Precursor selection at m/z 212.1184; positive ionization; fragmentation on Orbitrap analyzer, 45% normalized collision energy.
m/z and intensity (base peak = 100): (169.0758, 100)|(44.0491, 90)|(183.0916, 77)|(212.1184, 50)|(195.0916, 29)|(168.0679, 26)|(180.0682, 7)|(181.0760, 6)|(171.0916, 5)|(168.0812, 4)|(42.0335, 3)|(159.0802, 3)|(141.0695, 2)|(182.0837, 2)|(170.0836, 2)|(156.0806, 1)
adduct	[M+H]+
formula	C13H13N3
smiles	n1ccnc2cc3c(cc12)C1CNCC3C1
name	Varenicline
